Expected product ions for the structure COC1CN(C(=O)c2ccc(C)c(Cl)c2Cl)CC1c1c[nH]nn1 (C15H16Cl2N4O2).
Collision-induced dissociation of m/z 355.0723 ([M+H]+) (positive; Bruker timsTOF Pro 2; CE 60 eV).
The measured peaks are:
m/z:89.039 | intensity:11 | assignment:C7H5+
m/z:99.000 | intensity:9
m/z:123.000 | intensity:46 | assignment:C7H4Cl+
m/z:132.960 | intensity:7
m/z:158.977 | intensity:100 | assignment:C7H5Cl2+
m/z:186.971 | intensity:40 | assignment:C8H5Cl2O+
Collision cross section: 177.4
